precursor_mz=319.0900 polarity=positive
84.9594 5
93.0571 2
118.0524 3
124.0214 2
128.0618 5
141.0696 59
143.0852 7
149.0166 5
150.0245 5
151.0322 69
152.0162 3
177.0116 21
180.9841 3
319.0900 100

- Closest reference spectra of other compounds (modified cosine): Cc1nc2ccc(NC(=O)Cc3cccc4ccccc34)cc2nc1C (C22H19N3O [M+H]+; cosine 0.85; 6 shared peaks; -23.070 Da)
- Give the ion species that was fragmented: [M+H]+
- Neutral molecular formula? C19H14N2OS
- Assigned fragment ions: 177.0116 C8H5N2OS+, 151.0322 C7H7N2S+, 141.0696 C11H9+
- Structure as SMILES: O=C(Cc1cccc2ccccc12)Nc1ccc2scnc2c1
- Instrument: Orbitrap ID-X
- Which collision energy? stepped or merged NCE 20/45/60
